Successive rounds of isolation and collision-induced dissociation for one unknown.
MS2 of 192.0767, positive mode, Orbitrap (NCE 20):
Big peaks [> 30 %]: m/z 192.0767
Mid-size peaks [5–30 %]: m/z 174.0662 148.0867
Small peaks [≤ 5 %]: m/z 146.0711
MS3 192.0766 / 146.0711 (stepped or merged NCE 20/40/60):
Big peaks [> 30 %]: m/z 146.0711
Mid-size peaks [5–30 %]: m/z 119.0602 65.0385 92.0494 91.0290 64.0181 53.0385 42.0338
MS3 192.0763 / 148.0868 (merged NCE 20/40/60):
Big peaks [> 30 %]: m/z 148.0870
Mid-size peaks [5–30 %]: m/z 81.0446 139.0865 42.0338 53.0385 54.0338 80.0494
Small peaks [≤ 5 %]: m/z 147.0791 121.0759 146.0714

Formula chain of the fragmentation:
C9H10N3O2+, minus CH2O2 gives C8H8N3+
C9H10N3O2+, minus CO2 gives C8H10N3+
Question: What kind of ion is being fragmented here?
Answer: [M+H]+
Question: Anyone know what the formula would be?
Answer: C9H9N3O2
Question: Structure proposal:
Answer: Cc1cc(C)n2nc(C(=O)O)cc2n1
